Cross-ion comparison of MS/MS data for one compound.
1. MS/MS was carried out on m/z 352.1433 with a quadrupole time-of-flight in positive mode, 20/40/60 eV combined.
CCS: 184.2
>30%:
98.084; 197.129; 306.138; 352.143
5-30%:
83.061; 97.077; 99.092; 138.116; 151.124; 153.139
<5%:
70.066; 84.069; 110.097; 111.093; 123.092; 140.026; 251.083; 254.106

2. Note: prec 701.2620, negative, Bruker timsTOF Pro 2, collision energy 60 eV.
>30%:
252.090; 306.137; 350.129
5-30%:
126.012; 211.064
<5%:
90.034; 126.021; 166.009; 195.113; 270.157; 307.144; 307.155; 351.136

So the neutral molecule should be 351.1360 from 352.1433 as [M+H]+; 351.1346 from 701.2620 as [2M-H]-.
{"formula": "C17H22ClN3O3", "fragments": "from the [M+H]+ precursor, 306.138 C16H21ClN3O+; 197.129 C10H17N2O2+; 99.092 C5H11N2+; 98.084 C5H10N2+; 97.077 C5H9N2+", "smiles": "C(C(=O)Nc1ccccc1Cl)N1CCN(C(C(=O)O)C2CC2)CC1", "name": "2-(4-{[(2-chlorophenyl)carbamoyl]methyl}piperazin-1-yl)-2-cyclopropylacetic acid"}
